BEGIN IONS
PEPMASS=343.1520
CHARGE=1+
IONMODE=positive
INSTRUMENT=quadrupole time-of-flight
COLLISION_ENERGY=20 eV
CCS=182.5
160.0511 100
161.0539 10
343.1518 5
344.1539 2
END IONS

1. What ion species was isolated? [M+H]+
2. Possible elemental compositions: C13H27O8P (+1.1 ppm), C16H18N6O3 (+2.0 ppm), C13H22ClF3N4O (+3.8 ppm); 61 CHNOPSFCl formulas within 10 ppm
3. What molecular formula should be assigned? C16H18N6O3
4. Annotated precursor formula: C16H19N6O3+
5. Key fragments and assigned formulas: 160.0511 C8H6N3O+
6. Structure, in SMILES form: Cc1ccn2ncc(C(=O)N3CC(C)OC(c4nc(C)no4)C3)c2n1
7. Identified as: (2R,6R)-2-methyl-6-(3-methyl-1,2,4-oxadiazol-5-yl)-4-{5-methylpyrazolo[1,5-a]pyrimidine-3-carbonyl}morpholine
